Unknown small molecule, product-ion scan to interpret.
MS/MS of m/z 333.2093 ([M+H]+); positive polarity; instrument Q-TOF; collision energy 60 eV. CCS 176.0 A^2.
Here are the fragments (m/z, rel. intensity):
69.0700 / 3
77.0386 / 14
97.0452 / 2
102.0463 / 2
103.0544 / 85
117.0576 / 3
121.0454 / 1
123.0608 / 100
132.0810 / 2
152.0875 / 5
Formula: C18H25FN4O
Smiles: CN(C)c1noc(CN(CCc2cccc(F)c2)C2CCCC2)n1
